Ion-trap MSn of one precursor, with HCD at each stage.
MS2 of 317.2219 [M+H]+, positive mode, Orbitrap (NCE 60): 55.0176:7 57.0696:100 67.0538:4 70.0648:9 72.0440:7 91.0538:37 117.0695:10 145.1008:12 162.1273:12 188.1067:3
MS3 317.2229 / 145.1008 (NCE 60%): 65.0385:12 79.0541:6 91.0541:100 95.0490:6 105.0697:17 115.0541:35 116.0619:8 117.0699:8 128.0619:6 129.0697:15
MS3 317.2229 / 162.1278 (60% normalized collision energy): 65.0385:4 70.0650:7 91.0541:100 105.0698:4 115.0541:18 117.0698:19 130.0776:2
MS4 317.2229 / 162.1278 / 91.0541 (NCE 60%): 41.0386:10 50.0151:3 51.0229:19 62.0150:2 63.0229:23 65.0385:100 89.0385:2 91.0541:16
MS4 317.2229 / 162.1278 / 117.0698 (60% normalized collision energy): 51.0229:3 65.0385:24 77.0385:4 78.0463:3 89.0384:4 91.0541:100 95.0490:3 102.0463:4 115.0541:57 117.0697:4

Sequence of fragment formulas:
C19H29N2O2+, minus C8H16N2O2 gives C11H13+
C19H29N2O2+, minus C8H13NO2 gives C11H16N+, minus C4H9N gives C7H7+
C19H29N2O2+, minus C8H13NO2 gives C11H16N+, minus C2H7N gives C9H9+
From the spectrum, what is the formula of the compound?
C19H28N2O2
Molecular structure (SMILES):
CC(C)(C)C(=O)NCCC(=O)N1CCCC1Cc1ccccc1
